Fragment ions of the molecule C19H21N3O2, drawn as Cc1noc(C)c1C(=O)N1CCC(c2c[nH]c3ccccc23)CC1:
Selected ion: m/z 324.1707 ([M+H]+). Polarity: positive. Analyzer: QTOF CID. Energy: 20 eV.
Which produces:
# medium, 5–30 %
82.029 [C4H4NO+], 201.139 [C13H17N2+], 207.113 [C11H15N2O2+]
# strong, > 30 %
124.040 [C6H6NO2+], 324.171 [C19H22N3O2+]
Ion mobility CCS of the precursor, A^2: 182.6
